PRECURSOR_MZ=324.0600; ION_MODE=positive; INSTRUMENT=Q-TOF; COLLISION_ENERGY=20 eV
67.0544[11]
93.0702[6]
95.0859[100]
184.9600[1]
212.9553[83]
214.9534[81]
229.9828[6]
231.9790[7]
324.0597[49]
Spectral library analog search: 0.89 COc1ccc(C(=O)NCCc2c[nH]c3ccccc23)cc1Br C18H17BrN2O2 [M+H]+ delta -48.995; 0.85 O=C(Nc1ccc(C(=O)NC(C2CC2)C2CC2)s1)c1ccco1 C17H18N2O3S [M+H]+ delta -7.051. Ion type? [M+H]+. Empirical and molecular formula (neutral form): C15H18BrNO2. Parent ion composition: C15H19BrNO2+. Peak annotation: 231.9790 C11H7BrN+, 212.9553 C8H6BrO2+, 95.0859 C7H11+, 93.0702 C7H9+, 67.0544 C5H7+. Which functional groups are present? amide; methoxy; benzene ring; aryl bromide. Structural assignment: COc1ccc(Br)c(C(=O)NC(C2CC2)C2CC2)c1.
